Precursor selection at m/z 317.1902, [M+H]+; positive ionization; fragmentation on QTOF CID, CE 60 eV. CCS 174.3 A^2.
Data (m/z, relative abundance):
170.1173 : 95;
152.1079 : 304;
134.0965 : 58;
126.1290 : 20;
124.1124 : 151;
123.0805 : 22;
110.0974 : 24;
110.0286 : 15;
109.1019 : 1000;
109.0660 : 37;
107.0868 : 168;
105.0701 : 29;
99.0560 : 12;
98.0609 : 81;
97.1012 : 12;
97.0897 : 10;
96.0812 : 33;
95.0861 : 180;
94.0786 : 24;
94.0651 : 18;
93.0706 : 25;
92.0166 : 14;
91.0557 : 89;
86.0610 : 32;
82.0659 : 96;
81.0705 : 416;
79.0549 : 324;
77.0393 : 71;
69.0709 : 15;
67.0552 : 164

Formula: C15H28N2O3S
Smiles: CC(C)(C)S(=O)(=O)CCNC(=O)N1CCC2CCCCC21
Name: N-[2-(2-methylpropane-2-sulfonyl)ethyl]-octahydro-1H-indole-1-carboxamide
